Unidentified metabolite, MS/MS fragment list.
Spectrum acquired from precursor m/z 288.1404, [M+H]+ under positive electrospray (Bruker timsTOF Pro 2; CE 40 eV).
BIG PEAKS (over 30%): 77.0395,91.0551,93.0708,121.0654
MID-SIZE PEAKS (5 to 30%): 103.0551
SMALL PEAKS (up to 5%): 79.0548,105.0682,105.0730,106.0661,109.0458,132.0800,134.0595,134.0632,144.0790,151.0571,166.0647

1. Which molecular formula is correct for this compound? C17H18FNO2
2. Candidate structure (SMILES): OCc1ccc(CN2CCOc3cccc(F)c3C2)cc1
